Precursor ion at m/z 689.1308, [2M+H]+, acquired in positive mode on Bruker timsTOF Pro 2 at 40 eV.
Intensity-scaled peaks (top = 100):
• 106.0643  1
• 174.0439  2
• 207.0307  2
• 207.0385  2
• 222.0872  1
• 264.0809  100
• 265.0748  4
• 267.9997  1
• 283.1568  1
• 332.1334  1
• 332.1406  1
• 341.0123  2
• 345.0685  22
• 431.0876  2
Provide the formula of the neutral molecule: C12H16N4O4S2
Please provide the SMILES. Cc1n[nH]c(C)c1S(=O)(=O)Nc1ccc(CS(N)(=O)=O)cc1
